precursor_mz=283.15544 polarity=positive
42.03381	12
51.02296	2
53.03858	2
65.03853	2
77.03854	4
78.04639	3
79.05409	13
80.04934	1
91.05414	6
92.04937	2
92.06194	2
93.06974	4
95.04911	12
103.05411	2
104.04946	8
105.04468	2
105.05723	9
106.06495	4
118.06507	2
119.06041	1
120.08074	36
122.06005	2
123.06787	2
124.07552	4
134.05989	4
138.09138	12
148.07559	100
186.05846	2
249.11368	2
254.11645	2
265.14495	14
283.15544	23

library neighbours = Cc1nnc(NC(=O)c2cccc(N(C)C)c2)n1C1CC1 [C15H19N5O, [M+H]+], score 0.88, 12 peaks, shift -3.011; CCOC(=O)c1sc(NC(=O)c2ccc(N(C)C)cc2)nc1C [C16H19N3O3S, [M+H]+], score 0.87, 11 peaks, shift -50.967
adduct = [M+H]+
formula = C16H18N4O
fragments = 265.14495 C16H17N4+; 148.07559 C9H10NO+; 120.08074 C8H10N+
smiles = CN(C)c1cccc(C(=O)Nc2nccnc2C2CC2)c1
instrument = Orbitrap ID-X, MSn scans merged into one pseudo-MS2
collision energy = merged NCE 20/30/40/60
